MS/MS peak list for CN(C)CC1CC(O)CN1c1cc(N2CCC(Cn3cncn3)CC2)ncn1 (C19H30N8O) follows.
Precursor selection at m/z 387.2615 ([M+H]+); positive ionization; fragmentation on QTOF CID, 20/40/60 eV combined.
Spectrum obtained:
187.098 = 2 = C10H11N4+
203.130 = 2 = C11H15N4+
205.109 = 6 = C10H13N4O+
215.130 = 2 = C12H15N4+
255.161 = 4 = C15H19N4+
259.156 = 2 = C14H19N4O+
273.171 = 12 = C15H21N4O+
284.162 = 3 = C14H18N7+
315.193 = 8
324.193 = 4 = C17H22N7+
342.205 = 100 = C17H24N7O+
387.263 = 70 = C19H31N8O+
Collision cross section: 199.3
